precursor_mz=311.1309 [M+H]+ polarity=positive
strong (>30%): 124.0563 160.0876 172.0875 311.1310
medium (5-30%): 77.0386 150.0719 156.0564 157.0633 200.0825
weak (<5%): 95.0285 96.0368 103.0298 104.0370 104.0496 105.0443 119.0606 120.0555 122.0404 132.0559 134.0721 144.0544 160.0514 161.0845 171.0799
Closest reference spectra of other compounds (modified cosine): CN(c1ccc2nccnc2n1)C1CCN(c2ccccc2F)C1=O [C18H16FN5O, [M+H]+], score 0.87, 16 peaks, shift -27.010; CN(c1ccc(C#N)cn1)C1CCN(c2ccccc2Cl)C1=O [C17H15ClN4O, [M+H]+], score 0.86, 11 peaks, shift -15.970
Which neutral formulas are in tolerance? C14H24F2OS2 (-0.1 ppm), C17H15FN4O (+2.0 ppm), C15H20FN2O2P (-3.3 ppm); 39 CHNOPSFCl formulas within 10 ppm
Identify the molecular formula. C17H15FN4O
What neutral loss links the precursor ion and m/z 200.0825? C6H6FN
RDB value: 12
Proposed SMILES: CN(c1ccc(C#N)cn1)C1CCN(c2ccccc2F)C1=O
MS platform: Bruker timsTOF Pro 2
Which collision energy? stepped 20/40/60 eV
CCS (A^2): 172.0
